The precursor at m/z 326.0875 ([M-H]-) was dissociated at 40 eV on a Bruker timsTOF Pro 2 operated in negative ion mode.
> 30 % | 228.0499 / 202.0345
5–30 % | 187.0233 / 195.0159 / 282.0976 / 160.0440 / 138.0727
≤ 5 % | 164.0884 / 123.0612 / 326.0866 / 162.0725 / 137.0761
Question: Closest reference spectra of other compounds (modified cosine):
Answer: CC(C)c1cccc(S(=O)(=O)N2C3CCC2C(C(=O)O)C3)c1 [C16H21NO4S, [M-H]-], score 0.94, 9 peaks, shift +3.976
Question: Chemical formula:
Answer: C15H18FNO4S
Question: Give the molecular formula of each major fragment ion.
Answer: 282.0976 C14H17FNO2S-, 228.0499 C10H11FNO2S-, 202.0345 C8H9FNO2S-, 195.0159 C9H6FNOS-, 187.0233 C8H8FO2S-, 160.0440 C6H10NO2S-, 123.0612 C8H8F-
Question: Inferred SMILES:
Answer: O=C(O)C1CC2CCC1N2S(=O)(=O)c1cc(C)c(F)c(C)c1
